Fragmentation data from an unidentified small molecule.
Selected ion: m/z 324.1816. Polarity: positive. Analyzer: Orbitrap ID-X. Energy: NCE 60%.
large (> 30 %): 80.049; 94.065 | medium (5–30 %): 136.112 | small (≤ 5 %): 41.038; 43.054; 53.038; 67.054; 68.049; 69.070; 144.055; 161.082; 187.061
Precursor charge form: [M+H]+
Give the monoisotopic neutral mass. 323.1746
Any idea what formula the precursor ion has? C18H22N5O+
Identify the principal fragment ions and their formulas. 136.112 C9H14N+, 94.065 C6H8N+, 80.049 C5H6N+
m/z 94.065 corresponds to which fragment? C6H8N+
Precursor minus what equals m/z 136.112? C9H8N4O
Which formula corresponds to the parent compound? C18H21N5O
Double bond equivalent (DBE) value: 11
Report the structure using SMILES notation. n1cn[nH]c1-c1cccc(NC(=O)C(CC(C)C)n2cccc2)c1
